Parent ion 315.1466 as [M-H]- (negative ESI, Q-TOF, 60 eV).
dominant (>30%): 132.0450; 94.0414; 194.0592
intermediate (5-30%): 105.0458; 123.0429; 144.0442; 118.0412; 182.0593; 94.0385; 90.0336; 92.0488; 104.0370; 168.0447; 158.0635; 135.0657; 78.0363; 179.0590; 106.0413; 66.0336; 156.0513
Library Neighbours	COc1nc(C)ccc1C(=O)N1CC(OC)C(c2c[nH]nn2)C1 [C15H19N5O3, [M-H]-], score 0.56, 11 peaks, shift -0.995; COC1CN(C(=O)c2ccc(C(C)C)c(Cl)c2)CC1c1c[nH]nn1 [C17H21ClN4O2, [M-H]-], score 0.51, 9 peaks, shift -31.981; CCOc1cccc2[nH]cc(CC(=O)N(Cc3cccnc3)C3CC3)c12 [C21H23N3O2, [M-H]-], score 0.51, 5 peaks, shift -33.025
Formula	C16H20N4O3
Fragments	158.0635 C10H8NO-, 132.0450 C8H6NO-, 118.0412 C6H4N3-, 105.0458 C6H5N2-, 94.0414 C4H4N3-
Smiles	COCc1ccccc1C(=O)N1CC(OC)C(c2c[nH]nn2)C1
